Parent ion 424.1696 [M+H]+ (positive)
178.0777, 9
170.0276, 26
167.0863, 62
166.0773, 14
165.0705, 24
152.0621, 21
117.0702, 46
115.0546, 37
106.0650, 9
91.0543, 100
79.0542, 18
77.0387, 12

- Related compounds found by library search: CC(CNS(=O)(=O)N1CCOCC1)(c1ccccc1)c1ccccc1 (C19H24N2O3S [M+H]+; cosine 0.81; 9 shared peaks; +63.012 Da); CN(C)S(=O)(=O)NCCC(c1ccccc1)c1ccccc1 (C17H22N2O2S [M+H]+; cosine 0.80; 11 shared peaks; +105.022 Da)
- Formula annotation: C23H25N3O3S
- Annotated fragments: 170.0276 C7H8NO2S+; 167.0863 C13H11+; 165.0705 C13H9+; 117.0702 C9H9+; 115.0546 C9H7+; 91.0543 C7H7+; 79.0542 C6H7+; 77.0387 C6H5+
- Name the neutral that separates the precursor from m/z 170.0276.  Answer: C16H18N2O
- Detected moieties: sulfonamide; urea; benzene ring
- Please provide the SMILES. O=S(N)(=O)c1cccc(CNC(=O)NCCC(c2ccccc2)c2ccccc2)c1
- Instrument: Bruker timsTOF Pro 2
- Collision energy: 60 eV
- Collision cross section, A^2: 198.3
